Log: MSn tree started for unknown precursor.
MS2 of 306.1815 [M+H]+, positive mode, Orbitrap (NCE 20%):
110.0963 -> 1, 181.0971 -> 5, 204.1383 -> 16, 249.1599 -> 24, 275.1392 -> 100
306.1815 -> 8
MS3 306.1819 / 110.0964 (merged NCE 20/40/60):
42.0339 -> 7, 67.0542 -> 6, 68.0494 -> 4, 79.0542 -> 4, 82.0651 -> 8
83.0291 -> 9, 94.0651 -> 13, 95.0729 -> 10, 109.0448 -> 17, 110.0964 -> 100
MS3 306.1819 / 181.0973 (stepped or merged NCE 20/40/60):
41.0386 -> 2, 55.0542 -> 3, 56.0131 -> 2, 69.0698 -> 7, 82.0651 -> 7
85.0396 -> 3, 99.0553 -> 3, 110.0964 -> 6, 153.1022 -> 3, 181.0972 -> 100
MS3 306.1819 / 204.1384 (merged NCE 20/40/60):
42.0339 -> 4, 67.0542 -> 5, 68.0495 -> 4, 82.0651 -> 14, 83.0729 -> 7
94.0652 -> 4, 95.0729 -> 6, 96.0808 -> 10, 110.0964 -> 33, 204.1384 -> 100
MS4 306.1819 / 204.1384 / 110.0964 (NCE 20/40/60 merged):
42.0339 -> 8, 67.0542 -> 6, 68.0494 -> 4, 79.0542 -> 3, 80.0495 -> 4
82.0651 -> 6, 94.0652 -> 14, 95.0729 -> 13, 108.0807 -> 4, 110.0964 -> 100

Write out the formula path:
C16H24N3O3+, minus C9H12N2O3 gives C7H12N+
C16H24N3O3+, minus C7H11NO gives C9H13N2O2+
C16H24N3O3+, minus C3H6N2O2 gives C13H18NO+, minus C6H6O gives C7H12N+
{"formula": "C16H23N3O3", "smiles": "CNC(=O)NC(=O)CN1CCC(COc2ccccc2)CC1"}
